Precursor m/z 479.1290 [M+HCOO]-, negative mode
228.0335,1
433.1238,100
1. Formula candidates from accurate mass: C21H23FN2O5S (-0.9 ppm), C15H23ClN6O7 (-2.0 ppm), C17H17ClF2N10 (+3.2 ppm), C16H27ClN6O2S2 (-4.0 ppm); 126 CHNOPSFCl formulas within 5 ppm
2. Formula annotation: C21H23FN2O5S
3. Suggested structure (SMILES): CCOC(=O)c1cccc(S(=O)(=O)N2CCC(C(=O)Nc3ccc(F)cc3)CC2)c1
4. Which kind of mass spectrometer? Orbitrap ID-X
5. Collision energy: NCE 15%
